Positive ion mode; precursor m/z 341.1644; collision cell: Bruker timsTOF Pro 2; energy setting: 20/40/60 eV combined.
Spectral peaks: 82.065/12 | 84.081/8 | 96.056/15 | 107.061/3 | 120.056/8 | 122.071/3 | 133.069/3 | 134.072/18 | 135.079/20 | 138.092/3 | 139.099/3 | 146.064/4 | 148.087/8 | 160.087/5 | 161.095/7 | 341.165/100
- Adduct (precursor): [M+H]+
- Write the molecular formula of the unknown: C15H24N4O3S
- Annotated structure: CCCS(=O)(=O)C(C)C(=O)N1CCC(Nc2cccnn2)CC1
